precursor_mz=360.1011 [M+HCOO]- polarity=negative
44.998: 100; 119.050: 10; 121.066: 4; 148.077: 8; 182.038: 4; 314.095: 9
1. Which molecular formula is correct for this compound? C18H18ClNO2
2. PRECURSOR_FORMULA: C19H19ClNO4-
3. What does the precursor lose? CH2O2 (formic acid from the adduct) to 314.095
4. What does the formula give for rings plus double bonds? 10
5. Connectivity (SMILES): O=C(CCc1cccc(Cl)c1)NCC1COc2ccccc21
6. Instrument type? Orbitrap ID-X, MSn scans merged into one pseudo-MS2
7. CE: NCE 15/20/40/60 merged
